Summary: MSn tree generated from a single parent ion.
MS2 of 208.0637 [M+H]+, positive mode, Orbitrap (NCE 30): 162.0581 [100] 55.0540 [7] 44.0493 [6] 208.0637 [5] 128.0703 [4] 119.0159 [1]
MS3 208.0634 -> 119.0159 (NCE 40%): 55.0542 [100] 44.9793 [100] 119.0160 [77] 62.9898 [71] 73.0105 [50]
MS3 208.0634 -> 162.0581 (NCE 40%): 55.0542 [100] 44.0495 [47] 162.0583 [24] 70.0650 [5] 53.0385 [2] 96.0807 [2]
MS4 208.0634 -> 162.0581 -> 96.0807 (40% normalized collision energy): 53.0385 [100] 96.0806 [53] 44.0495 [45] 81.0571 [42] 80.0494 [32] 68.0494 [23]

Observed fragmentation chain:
C7H14NO4S+ -(C3H7NO2)-> C4H7O2S+
C7H14NO4S+ -(CH2O2)-> C6H12NO2S+ -(H2O2S)-> C6H10N+
formula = C7H13NO4S
smiles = CN(CC(=O)O)C1CCS(=O)(=O)C1
